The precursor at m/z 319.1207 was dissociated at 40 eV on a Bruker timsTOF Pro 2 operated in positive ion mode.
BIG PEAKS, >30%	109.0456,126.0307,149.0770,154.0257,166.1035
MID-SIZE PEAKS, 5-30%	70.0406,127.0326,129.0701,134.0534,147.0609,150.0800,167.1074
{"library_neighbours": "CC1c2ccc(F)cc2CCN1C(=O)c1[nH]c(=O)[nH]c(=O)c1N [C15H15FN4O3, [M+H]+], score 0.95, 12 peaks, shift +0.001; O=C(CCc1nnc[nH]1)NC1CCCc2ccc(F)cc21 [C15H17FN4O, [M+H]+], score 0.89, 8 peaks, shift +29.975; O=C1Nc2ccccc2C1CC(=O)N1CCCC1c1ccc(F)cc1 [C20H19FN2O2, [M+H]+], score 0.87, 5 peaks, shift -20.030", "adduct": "[M+H]+", "candidate_formulas": "C17H19ClN2O2 (-0.3 ppm), C15H15FN4O3 (+1.9 ppm), C13H17F3N4S (+2.6 ppm), C11H21ClF2N2O4 (-7.4 ppm), C8H20FN4O6P (+9.3 ppm); 60 CHNOPSFCl formulas within 10 ppm", "formula": "C15H15FN4O3", "diagnostic_ions": "109.0456 = fluorobenzyl", "groups": "amide, benzene ring, pyrimidine, aryl fluoride", "smiles": "CC1c2cc(F)ccc2CCN1C(=O)c1[nH]c(=O)[nH]c(=O)c1N"}
